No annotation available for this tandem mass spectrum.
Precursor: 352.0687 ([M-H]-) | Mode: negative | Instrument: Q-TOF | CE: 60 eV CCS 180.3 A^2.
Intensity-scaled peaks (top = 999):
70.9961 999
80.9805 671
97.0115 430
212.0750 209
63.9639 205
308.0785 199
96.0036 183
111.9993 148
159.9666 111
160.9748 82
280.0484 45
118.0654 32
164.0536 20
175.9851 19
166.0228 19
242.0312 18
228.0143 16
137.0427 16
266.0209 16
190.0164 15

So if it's [M-H]-, the molecule itself is 352.0687 + 1.0073 = 353.0760 Da.
110 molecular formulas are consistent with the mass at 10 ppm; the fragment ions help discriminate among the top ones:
C14H13F2N5O2S +0.5 ppm, 100%
C15H17FN3O2PS -1.0 ppm, 100%
C16H19NO4S2 +1.2 ppm, 99%
C11H20ClN5O2S2 +3.6 ppm, 100%
Rather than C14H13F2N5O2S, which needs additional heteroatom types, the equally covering C16H19NO4S2 is selected (+1.2 ppm, RDBE 8).
Given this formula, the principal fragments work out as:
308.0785 C15H18NO2S2-, loss of carbon dioxide (CO2)
212.0750 C10H14NO2S-, loss of C6H4O2S
111.9993 C5H4OS-, loss of C11H14NO3S
97.0115 C5H5S-, loss of C11H13NO4S
96.0036 C5H4S-, loss of C11H14NO4S
80.9805 C4HS-, loss of C12H17NO4S
63.9639 O2S-, loss of C16H18NO2S
We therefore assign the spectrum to Cc1cc(S(=O)(=O)N2CC3C4C=CC(CC4)C3C2)sc1C(=O)O, a compound of formula C16H19NO4S2.
